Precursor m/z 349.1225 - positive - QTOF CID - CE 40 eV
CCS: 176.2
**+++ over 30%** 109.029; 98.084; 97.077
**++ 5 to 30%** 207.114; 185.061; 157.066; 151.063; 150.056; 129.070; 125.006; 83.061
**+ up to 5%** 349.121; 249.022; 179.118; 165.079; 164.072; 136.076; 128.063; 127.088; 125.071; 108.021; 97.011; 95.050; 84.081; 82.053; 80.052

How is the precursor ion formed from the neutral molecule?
[M+H]+
Molecular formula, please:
C17H20N2O4S
Name:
1-{3-[(benzenesulfonyl)methyl]furan-2-carbonyl}-3-methylpiperazine
Putative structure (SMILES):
CC1CN(C(=O)c2occc2CS(=O)(=O)c2ccccc2)CCN1
